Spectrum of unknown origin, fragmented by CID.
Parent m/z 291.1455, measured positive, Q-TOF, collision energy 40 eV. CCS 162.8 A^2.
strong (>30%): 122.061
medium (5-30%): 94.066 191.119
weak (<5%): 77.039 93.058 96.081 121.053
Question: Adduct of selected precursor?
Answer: [M+H]+
Question: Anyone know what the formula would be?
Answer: C14H18N4O3
Question: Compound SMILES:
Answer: Cc1cc(C)c(C(=O)NC2COCC2Oc2cn[nH]c2)[nH]1
